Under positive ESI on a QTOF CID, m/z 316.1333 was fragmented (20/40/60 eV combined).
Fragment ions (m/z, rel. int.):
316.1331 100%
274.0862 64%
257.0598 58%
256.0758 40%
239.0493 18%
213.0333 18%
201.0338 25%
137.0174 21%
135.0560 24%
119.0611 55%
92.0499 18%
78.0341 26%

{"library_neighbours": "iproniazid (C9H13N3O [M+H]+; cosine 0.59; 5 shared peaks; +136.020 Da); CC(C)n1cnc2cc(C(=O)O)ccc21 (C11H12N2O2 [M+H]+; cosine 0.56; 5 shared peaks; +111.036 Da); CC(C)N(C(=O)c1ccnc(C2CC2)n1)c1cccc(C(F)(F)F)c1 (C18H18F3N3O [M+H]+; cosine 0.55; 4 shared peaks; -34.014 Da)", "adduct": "[M+H]+", "candidate_formulas": "C13H21N3O4S (+2.4 ppm), C15H23Cl2N3 (-2.8 ppm), C16H18ClN5 (+3.0 ppm), C12H24Cl2FN3O (-6.4 ppm), C13H24ClF2NOS (+7.9 ppm); 45 CHNOPSFCl formulas within 10 ppm", "formula": "C13H21N3O4S", "precursor_ion": "C13H22N3O4S+", "rdbe": "5", "smiles": "O(CC1CN(c2ncccc2S(N)(=O)=O)CCO1)C(C)C"}
